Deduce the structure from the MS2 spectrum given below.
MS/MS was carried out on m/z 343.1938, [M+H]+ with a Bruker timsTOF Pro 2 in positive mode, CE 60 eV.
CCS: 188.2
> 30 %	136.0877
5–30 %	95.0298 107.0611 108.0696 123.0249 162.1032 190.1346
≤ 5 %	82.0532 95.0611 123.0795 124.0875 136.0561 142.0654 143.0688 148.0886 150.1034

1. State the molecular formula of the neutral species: C19H23FN4O
2. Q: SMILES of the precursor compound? Cc1cc(N2CCC(N(C)C(=O)c3cccc(F)c3)CC2)nc(C)n1
